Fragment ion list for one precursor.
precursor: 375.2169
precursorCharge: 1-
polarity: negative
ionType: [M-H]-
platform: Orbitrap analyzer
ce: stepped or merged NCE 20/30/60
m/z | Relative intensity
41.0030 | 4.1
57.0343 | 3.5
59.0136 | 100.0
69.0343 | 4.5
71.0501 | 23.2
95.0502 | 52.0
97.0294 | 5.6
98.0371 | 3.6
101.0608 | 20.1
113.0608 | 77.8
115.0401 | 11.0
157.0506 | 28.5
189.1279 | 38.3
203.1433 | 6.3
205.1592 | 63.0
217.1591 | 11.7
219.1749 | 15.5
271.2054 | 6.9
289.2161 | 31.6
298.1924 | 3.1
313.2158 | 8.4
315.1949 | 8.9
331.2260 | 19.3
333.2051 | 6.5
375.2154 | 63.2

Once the [M-H]- adduct is accounted for, M = 375.2169 + 1.0073 = 376.2242 Da.
We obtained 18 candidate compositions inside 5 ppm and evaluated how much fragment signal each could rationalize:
C16H33N4O4P +0.6 ppm, 100%
C20H34F2O2S -1.5 ppm, 95%
C15H29FN6O4 +2.0 ppm, 100%
C22H32O5 -2.1 ppm, 100%
C15H32N6O3S -3.9 ppm, 99%
Rather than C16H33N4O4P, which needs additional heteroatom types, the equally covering C22H32O5 is selected (-2.1 ppm, RDBE 7).
Fragment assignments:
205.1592 C14H21O-, loss of C8H10O4
189.1279 C13H17O-, loss of C9H14O4
113.0608 C6H9O2-, loss of C16H22O3
95.0502 C6H7O-, loss of C16H24O4
59.0136 C2H3O2-, loss of C20H28O3; acetate or sugar cross-ring ion
What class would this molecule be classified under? Lipids and lipid-like molecules > Prenol lipids > Diterpenoids
Matched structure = 16-Acetoxy-6-oxo-7,13-labdadien-15-oic acid, C22H32O5, CC(=O)OCC(=CC(=O)O)CCC1C(C)=CC(=O)C2C(C)(C)CCCC12C
